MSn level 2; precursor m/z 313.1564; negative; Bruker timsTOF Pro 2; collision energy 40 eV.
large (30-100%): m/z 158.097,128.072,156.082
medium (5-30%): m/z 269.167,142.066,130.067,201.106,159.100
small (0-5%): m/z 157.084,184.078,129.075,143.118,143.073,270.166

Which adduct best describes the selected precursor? [M-H]-. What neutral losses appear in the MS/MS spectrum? CO2 (carbon dioxide) to 269.167. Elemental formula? C18H22N2O3. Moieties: carboxylic acid; amide; benzene ring; indole; piperidine. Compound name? 1-[3-(1-methyl-1H-indol-3-yl)propanoyl]piperidine-3-carboxylic acid. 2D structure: Cn1cc(CCC(=O)N2CCCC(C(=O)O)C2)c2ccccc21.
